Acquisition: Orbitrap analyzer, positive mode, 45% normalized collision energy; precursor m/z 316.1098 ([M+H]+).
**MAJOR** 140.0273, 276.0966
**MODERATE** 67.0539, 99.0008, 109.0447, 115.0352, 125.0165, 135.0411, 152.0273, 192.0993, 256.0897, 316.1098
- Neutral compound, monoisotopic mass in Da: 315.1017
- Candidate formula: C14H16F3N3S
- Formula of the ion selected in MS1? C14H17F3N3S+
- Can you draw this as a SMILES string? FC(F)(F)C1CCN(c2snc(C)c2C#N)CC12CCC2
